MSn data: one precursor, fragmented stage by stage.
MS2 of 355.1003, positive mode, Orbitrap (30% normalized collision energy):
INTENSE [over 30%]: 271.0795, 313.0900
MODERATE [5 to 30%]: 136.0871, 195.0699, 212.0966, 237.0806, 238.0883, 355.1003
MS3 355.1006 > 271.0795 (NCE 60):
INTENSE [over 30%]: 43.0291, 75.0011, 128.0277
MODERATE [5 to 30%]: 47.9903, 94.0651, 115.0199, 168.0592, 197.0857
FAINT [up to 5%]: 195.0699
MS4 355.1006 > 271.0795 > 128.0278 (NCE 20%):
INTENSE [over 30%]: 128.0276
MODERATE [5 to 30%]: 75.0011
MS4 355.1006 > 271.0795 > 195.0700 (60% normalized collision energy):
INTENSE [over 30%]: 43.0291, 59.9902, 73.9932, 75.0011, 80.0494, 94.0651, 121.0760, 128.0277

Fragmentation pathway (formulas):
C13H19N6O2S2+ -(C4H4O2)-> C9H15N6S2+ -(C5H9N3S)-> C4H6N3S+
ADDUCT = [M+H]+
FORMULA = C13H18N6O2S2
SMILES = CC(=O)Nc1nnc(CCCCCc2nnc(NC(C)=O)s2)s1
